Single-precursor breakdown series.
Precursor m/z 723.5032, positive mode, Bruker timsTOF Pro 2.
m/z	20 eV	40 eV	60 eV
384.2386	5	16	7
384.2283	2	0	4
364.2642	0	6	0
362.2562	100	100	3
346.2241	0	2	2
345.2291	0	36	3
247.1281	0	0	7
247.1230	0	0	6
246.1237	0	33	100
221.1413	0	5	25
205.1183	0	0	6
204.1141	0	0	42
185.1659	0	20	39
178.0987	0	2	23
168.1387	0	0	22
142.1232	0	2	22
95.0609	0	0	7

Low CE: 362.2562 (C19H32N5O2+) most intense. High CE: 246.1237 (C13H16N3O2+) most intense.
1. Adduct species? [2M+H]+
2. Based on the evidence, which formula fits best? C19H31N5O2
3. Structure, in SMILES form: CC(CC(=O)N1CCCCCC1)NC1CCC(=O)NC1c1cnn(C)c1
